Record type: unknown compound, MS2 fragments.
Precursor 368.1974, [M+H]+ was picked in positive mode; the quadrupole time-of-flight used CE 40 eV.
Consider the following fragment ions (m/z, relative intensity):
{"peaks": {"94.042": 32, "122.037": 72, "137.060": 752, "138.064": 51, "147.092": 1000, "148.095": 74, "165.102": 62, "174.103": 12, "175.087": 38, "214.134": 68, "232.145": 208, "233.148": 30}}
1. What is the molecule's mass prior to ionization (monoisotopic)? 367.1896
2. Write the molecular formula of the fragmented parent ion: C21H26N3O3+
3. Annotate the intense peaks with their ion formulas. 232.145 C13H18N3O+; 214.134 C13H16N3+; 175.087 C10H11N2O+; 147.092 C9H11N2+; 137.060 C8H9O2+
4. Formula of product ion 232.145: C13H18N3O+
5. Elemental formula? C21H25N3O3
6. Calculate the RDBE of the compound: 11
7. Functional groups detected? amide; phenol; methoxy; benzene ring; pyridine; pyrrolidine
8. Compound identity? N-cyclopropyl-N-[(4-hydroxy-3-methoxyphenyl)methyl]-4-(pyrrolidin-1-yl)pyridine-2-carboxamide
9. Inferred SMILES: COc1cc(CN(C(=O)c2cc(N3CCCC3)ccn2)C2CC2)ccc1O
